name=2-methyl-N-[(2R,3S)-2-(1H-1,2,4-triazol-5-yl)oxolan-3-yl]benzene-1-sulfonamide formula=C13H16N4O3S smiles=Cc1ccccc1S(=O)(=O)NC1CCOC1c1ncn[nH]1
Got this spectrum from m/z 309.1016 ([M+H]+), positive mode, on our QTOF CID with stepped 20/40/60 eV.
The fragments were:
65.039:55 77.039:55[C6H5+] 91.055:958[C7H7+] 96.020:61[C3H2N3O+] 110.072:173[C5H8N3+] 111.027:52[C6H7S+] 123.067:73[C5H7N4+] 124.075:73 135.067:122[C6H7N4+] 136.075:105 137.083:171[C6H9N4+] 138.067:138[C6H8N3O+] 139.022:66[C7H7OS+] 154.086:49 291.091:59[C13H15N4O2S+] 309.102:999[C13H17N4O3S+]
Collision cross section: 164.0
